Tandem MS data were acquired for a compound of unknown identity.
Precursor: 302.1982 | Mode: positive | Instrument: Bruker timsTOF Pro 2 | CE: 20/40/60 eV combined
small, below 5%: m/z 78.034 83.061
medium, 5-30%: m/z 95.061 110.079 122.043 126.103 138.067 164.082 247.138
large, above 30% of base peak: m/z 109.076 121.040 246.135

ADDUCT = [M+H]+
NEUTRAL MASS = 301.1903
FORMULA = C16H23N5O
SMILES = Cc1nn(C(C)(C)C)cc1C(C)NC(=O)Nc1cccnc1
